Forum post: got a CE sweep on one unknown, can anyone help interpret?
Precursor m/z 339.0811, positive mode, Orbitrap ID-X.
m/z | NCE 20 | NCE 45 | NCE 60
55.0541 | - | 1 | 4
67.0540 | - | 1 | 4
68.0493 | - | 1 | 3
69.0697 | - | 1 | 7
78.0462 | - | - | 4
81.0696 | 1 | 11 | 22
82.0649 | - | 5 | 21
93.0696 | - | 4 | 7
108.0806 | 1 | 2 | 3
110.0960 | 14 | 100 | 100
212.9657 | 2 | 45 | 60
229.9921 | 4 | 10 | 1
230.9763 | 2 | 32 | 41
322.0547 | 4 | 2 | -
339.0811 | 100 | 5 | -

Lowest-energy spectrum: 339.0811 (C14H20BrN4O+) on top. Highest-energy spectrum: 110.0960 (C7H12N+) on top.
{"adduct": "[M+H]+", "fragments": "212.9657 C7H6BrN2O+, 110.0960 C7H12N+, 82.0649 C5H8N+, 81.0696 C6H9+", "formula": "C14H19BrN4O", "smiles": "C1CC2(NC(=O)c3nn4c(c3Br)CCC4)CCCC2N1"}
